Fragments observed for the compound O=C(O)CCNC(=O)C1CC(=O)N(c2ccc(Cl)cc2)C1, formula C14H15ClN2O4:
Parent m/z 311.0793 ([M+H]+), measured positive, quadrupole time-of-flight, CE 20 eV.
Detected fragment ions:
ProductMz: 140.027; 154.051; 172.061; 194.038; 240.043; 293.070; 311.080
relative abundance: 999; 142; 153; 46; 38; 43; 262
ion: C7H7ClN+; C7H8NO3+; C7H10NO4+; C10H9ClNO+; -; C14H14ClN2O3+; C14H16ClN2O4+
